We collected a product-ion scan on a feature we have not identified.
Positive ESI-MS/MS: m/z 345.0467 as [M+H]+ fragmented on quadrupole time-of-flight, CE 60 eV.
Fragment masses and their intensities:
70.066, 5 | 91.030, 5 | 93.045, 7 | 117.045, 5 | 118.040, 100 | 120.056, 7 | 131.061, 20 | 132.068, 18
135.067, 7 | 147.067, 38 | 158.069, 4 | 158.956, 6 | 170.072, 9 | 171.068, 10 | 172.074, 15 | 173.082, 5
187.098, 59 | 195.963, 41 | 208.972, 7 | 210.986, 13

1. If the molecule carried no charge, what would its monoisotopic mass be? 344.0385
2. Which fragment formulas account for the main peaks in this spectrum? 195.963 C7H5BrN2+; 187.098 C10H11N4+; 147.067 C7H7N4+; 131.061 C8H7N2+; 118.040 C6H4N3+
3. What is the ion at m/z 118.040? C6H4N3+
4. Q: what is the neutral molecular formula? C14H13BrN6
5. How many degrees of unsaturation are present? 11
6. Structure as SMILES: Brc1cnc(C2CCCN2c2ncnc3[nH]ccc23)nc1
7. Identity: 5-bromo-2-(1-{7H-pyrrolo[2,3-d]pyrimidin-4-yl}pyrrolidin-2-yl)pyrimidine
